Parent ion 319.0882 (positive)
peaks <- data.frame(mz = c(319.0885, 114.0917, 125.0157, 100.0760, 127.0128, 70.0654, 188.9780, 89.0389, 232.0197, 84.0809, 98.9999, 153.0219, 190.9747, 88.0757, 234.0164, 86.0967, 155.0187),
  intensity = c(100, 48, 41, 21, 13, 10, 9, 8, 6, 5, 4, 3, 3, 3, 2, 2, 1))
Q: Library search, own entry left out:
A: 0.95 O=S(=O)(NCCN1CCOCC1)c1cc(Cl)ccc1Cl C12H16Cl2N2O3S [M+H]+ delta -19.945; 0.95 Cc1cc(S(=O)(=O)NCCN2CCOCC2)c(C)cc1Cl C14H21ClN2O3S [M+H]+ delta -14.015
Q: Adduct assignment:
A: [M+H]+
Q: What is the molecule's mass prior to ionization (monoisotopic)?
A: 318.0805
Q: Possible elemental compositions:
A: C13H19ClN2O3S (+1.4 ppm), C12H19N2O4PS (+1.9 ppm), C9H17F2N2O6P (+5.3 ppm), C14H11F5N2O (+5.6 ppm); 76 CHNOPSFCl formulas within 10 ppm
Q: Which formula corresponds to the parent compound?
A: C13H19ClN2O3S
Q: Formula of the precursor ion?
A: C13H20ClN2O3S+
Q: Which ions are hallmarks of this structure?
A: 125.0157 = chlorobenzyl; 100.0760 = methylene-morpholinium
Q: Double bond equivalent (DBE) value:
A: 5
Q: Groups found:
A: tertiary amine; sulfonamide; benzene ring; morpholine; aryl chloride
Q: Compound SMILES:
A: Cc1cc(S(=O)(=O)NCCN2CCOCC2)ccc1Cl
Q: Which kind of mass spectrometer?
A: Bruker timsTOF Pro 2
Q: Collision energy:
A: 20/40/60 eV combined
Q: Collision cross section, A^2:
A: 171.4
